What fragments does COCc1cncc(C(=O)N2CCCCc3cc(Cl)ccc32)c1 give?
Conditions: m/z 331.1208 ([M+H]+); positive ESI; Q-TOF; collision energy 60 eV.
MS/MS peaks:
msms = [
    (77.0391, 0.14),
    (92.0500, 0.32),
    (93.0578, 1.00),
    (94.0654, 0.64),
    (108.0447, 0.20),
    (121.0530, 0.19),
    (122.0603, 0.45),
    (123.0681, 0.33),
    (152.0710, 0.30),
    (166.0057, 0.37),
    (202.0423, 0.15),
    (229.0535, 0.14)
]
